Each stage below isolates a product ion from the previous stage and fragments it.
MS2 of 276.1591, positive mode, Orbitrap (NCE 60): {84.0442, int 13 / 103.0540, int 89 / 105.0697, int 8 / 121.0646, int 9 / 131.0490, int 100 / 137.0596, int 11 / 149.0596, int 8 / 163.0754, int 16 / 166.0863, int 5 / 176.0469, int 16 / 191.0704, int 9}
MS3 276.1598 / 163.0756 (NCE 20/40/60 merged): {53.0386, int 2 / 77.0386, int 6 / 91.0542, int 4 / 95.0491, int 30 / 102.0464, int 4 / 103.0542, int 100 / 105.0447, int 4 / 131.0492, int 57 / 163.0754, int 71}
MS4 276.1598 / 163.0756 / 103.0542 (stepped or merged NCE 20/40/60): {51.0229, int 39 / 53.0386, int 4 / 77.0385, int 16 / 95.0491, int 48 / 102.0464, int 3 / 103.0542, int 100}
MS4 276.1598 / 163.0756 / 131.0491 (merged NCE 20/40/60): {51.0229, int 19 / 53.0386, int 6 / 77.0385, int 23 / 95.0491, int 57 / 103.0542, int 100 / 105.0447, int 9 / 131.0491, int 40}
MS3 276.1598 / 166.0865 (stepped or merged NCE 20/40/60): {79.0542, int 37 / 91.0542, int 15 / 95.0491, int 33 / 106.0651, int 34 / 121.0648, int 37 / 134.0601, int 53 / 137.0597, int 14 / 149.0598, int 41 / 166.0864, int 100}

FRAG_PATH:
C16H22NO3+, minus C6H11NO gives C10H11O2+, minus C2H4O2 gives C8H7+
C16H22NO3+, minus C6H11NO gives C10H11O2+, minus CH4O gives C9H7O+
C16H22NO3+, minus C7H10O gives C9H12NO2+
Question: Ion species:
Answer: [M+H]+
Question: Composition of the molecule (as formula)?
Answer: C16H21NO3
Question: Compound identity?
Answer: Rolipram
Question: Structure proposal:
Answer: COc1ccc(C2CNC(=O)C2)cc1OC1CCCC1
